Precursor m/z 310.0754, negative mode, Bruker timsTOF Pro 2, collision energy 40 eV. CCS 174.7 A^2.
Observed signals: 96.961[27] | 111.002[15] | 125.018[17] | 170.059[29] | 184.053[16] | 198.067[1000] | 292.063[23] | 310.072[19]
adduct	[M-H]-
formula	C17H14ClN3O
rdbe	12
smiles	c1ccccc1-c1[nH]nc(C)c1NC(=O)c1cccc(Cl)c1
